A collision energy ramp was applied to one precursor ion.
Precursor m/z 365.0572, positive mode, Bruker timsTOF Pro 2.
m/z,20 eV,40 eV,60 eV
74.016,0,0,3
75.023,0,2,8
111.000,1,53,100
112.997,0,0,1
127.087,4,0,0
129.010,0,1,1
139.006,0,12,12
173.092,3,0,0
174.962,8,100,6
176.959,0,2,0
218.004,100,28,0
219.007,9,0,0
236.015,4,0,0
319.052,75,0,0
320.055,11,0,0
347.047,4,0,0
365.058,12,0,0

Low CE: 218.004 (C8H9ClNO2S+) most intense. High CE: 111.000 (C6H4Cl+) most intense.
Question: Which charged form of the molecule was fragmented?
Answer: [M+H]+
Question: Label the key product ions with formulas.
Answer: 319.052 C12H16ClN2O4S+; 218.004 C8H9ClNO2S+; 174.962 C6H4ClO2S+; 111.000 C6H4Cl+
Question: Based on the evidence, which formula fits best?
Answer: C13H17ClN2O6S
Question: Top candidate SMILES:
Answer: CN(CC(=O)NCC(C)(O)C(=O)O)S(=O)(=O)c1ccc(Cl)cc1
